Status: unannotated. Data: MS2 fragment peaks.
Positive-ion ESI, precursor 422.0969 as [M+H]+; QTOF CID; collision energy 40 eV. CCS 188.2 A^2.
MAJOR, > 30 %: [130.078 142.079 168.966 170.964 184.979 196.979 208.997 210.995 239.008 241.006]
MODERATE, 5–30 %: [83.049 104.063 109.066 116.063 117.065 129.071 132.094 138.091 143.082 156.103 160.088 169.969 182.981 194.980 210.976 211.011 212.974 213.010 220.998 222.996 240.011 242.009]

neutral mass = 421.0889
precursor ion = C20H25BrNO4+
fragments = 239.008 C11H12BrO+; 142.079 C11H10+; 130.078 C10H10+
formula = C20H24BrNO4
rdbe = 9
groups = carboxylic acid, amide, benzene ring, piperidine, aryl bromide
smiles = O=C(O)C1CC12CCN(C(=O)C1(c3cccc(Br)c3)CCOCC1)CC2
name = 6-[4-(3-bromophenyl)oxane-4-carbonyl]-6-azaspiro[2.5]octane-1-carboxylic acid
